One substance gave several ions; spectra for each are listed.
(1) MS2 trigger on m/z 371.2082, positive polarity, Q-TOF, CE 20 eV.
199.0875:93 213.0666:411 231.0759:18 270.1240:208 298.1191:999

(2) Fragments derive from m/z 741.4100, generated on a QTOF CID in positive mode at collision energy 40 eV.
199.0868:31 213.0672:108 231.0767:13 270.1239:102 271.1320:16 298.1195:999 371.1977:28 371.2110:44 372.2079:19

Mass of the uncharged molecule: 370.2009 from 371.2082 as [M+H]+; 370.2014 from 741.4100 as [2M+H]+.
{"formula": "C20H26N4O3", "fragments": "from the [M+H]+ precursor, 298.1191 C16H16N3O3+, 270.1240 C15H16N3O2+, 213.0666 C12H9N2O2+", "smiles": "CCN(CC(=O)NC(C)(C)C)C(=O)c1ccc2c(=O)n3c(nc2c1)CCC3"}
